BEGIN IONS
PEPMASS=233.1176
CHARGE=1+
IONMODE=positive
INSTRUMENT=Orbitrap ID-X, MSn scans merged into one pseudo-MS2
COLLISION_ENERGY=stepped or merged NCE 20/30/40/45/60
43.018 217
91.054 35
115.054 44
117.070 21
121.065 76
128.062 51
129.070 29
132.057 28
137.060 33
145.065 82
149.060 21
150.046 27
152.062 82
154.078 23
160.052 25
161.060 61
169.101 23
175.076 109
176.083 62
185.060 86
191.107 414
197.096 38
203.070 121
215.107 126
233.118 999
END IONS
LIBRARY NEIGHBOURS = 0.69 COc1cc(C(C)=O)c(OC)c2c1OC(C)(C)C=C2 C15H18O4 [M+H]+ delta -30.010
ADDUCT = [M+H]+
FORMULA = C14H16O3
PRECURSOR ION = C14H17O3+
NEUTRAL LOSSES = H2O (water) to 215.107
CLASS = Benzopyrans / 1-benzopyrans
NP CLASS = Terpenoids > Meroterpenoids
SMILES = COc1cc2c(cc1C(C)=O)C=CC(C)(C)O2
NAME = Encecalin
REPORTED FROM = Encelia farinosa, Tithonia diversifolia, Helianthella quinquenervis, among others
